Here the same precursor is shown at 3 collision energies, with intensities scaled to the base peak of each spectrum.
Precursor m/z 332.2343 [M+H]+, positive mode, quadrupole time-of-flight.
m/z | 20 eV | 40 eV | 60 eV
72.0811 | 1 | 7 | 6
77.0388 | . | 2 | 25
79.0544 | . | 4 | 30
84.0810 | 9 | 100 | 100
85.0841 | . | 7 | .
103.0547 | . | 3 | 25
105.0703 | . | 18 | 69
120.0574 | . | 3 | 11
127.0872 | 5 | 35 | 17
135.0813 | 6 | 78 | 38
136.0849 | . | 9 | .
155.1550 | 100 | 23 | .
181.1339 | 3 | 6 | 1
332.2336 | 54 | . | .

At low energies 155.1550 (C9H19N2+) dominates the spectrum; 84.0810 (C5H10N+) does so at high energies.
From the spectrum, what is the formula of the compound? C19H29N3O2
Canonical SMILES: COc1ccccc1C(C)NC(=O)N1CCCC1CN1CCCC1
